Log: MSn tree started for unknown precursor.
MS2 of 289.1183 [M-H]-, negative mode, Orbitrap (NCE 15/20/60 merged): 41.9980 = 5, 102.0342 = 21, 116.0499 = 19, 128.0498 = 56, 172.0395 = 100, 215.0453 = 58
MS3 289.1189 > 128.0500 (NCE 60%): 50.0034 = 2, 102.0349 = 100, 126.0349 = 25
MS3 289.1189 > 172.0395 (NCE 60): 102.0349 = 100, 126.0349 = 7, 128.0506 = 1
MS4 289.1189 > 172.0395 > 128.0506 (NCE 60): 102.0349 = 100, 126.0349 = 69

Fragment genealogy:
C15H17N2O4- -(C6H11NO4)-> C9H6N-
C15H17N2O4- -(C5H11NO2)-> C10H6NO2- -(CO2)-> C9H6N-
Neutral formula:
C15H18N2O4
State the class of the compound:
Organic acids and derivatives > Carboxylic acids and derivatives
Structural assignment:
CC(C)(C)OC(=O)NC(Cc1ccc(C#N)cc1)C(=O)O
